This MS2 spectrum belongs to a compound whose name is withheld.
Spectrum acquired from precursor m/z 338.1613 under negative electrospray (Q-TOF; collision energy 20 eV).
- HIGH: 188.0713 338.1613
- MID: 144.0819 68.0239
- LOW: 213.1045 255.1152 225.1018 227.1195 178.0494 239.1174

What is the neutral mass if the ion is [M-H]-? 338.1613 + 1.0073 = 339.1686 Da.
Taking C18H21N5O2 from the 31 candidates at 10 ppm (-2.8 ppm error, RDBE 11).
Fragments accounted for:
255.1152 C15H15N2O2-, loss of C3H5N3
213.1045 C13H13N2O-, loss of C5H7N3O
144.0819 C10H10N-, loss of C8H10N4O2
68.0239 C2H2N3-, loss of C16H18N2O2
Formula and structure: C18H21N5O2; Cc1ccc2[nH]c(C(=O)N3CCOC(Cn4ccnn4)C3)cc2c1C
